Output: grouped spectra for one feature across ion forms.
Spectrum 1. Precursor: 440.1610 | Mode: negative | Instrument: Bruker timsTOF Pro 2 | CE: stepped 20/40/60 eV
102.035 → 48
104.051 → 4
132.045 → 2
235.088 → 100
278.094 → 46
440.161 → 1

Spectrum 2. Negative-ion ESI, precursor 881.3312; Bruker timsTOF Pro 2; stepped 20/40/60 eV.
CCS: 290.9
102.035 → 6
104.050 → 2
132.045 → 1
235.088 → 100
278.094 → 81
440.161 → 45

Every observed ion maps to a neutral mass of 441.1683 from 440.1610 as [M-H]-; 441.1692 from 881.3312 as [2M-H]-.
Formula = C26H23N3O4
Fragments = from the [2M-H]- precursor, 440.161 C26H22N3O4-; 278.094 C16H12N3O2-; 235.088 C15H11N2O-
Smiles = Cc1ccc(C(CNC(=O)c2nn(Cc3ccccc3)c(=O)c3ccccc23)C(=O)O)cc1
Name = 3-[(3-benzyl-4-oxo-3,4-dihydrophthalazin-1-yl)formamido]-2-(4-methylphenyl)propanoic acid
